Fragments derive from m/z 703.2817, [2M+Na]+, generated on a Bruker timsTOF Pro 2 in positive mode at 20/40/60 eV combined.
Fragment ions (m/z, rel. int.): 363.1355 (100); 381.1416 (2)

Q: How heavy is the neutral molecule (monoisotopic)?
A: 340.1457
Q: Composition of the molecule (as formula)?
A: C16H24N2O4S
